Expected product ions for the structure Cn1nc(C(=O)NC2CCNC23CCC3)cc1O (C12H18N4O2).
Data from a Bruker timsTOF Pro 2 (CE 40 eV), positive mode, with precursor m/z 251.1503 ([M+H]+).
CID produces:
77.039|3.0
79.054|2.6
81.070|8.2
82.065|17.5
91.054|2.8
93.070|3.1
98.097|8.5
110.097|37.4
124.051|3.7
125.035|100.0
CCS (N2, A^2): 159.4
